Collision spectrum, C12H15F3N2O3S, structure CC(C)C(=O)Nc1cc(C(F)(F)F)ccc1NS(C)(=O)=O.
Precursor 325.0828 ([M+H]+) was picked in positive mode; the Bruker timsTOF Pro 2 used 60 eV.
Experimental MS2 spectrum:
203.043 : 128 = C8H6F3N2O+
203.033 : 25
183.043 : 21
183.039 : 46
177.065 : 35
177.052 : 36
176.056 : 999
175.048 : 192 = C7H6F3N2+
160.039 : 38
160.032 : 21
157.059 : 41
149.043 : 63
148.038 : 108
134.049 : 27
134.045 : 32
126.059 : 102
107.062 : 56
107.058 : 23
80.052 : 23
80.049 : 79
Collision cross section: 168.0
